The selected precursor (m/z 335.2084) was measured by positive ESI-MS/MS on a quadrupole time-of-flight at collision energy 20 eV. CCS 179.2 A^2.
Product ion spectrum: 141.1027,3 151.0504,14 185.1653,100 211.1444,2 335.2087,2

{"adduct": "[M+H]+", "formula": "C17H26N4O3", "fragments": "185.1653 C10H21N2O+, 151.0504 C7H7N2O2+, 141.1027 C7H13N2O+", "groups": "amide; urea; pyridine; piperidine", "smiles": "CC(C)C(=O)NCC1CCCN(C(=O)Nc2cccn(C)c2=O)C1", "name": "N-(1-methyl-2-oxo-1,2-dihydropyridin-3-yl)-3-[(2-methylpropanamido)methyl]piperidine-1-carboxamide"}
